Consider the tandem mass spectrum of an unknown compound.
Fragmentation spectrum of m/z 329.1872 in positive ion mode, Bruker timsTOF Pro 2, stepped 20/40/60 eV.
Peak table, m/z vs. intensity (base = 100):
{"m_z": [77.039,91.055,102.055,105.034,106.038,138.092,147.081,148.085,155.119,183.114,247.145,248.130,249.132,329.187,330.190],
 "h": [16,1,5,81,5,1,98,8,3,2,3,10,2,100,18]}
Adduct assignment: [M+H]+
Precursor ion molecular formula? C19H25N2O3+
Major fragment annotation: 247.145 C14H19N2O2+, 147.081 C10H11O+, 105.034 C7H5O+, 77.039 C6H5+
If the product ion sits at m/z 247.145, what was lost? C5H6O
Anything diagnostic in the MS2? 77.039 = phenyl
Formula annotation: C19H24N2O3
Rings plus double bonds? 9
Structure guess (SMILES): O=C(NC1CN(C(=O)C2(c3ccccc3)CCCO2)C1)C1CCC1
